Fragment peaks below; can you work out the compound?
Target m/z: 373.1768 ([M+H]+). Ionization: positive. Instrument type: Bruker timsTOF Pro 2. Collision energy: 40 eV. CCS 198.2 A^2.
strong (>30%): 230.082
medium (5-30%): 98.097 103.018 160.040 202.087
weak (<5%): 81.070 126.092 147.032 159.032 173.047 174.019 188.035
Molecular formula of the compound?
C20H24N2O5
Moieties:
carboxylic acid; amide; imide; benzene ring; piperidine
Translate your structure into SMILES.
CCCCN1C(=O)c2ccc(C(=O)N3CC(C(=O)O)CCC3C)cc2C1=O
Q: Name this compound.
1-(2-butyl-1,3-dioxo-2,3-dihydro-1H-isoindole-5-carbonyl)-6-methylpiperidine-3-carboxylic acid
